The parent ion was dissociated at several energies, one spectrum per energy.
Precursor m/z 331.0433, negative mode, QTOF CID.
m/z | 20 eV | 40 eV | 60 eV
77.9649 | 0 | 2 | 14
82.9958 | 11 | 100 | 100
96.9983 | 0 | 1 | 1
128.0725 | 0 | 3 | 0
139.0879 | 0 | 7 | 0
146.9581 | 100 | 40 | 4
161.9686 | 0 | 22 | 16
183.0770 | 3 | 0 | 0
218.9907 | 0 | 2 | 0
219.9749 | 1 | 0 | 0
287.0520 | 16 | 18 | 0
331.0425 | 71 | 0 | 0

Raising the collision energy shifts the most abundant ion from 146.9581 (C4H3O2S2-) to 82.9958 (C4H3S-).
Which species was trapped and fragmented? [M-H]-. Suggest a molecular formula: C12H16N2O5S2. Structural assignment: O=C(O)C1CCCN(C(=O)CNS(=O)(=O)c2cccs2)C1.
